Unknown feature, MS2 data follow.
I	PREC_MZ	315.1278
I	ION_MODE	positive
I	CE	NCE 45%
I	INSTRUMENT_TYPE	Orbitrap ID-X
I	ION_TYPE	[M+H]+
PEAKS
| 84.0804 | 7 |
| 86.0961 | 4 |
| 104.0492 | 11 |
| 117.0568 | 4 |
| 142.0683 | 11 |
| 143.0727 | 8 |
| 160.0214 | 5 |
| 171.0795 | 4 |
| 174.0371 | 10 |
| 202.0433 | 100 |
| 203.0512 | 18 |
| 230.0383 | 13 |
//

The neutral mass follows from [M+H]+ as 315.1278 - 1.0073 = 314.1205 Da.
Tolerance 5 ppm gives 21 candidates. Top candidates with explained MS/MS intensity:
C10H17F3N4O4 +1.1 ppm, 80%
C16H18N4OS +1.2 ppm, 100%
C15H20ClFN2O2 +2.5 ppm, 85%
C14H20FN2O3P +3.1 ppm, 87%
C8H22N6O3S2 +3.3 ppm, 88%
Best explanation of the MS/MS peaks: C16H18N4OS (+1.2 ppm, RDBE 10).
Major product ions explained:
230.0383 C11H8N3OS+, loss of piperidine (C5H11N)
202.0433 C10H8N3S+, loss of C6H11NO
142.0683 C7H12NS+, loss of C9H7N3O
86.0961 C5H12N+, loss of C11H7N3OS
84.0804 C5H10N+, loss of C11H9N3OS; tetrahydropyridinium (piperidine type)
Fragmentation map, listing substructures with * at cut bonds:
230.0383 *C(=O)CSc1ccc(-c2ccncc2)nn1
202.0433 *CSc1ccc(-c2ccncc2)nn1
86.0961 *N1CCCCC1
84.0804 *N1CCCCC1
Compound: O=C(CSc1ccc(-c2ccncc2)nn1)N1CCCCC1; Formula: C16H18N4OS
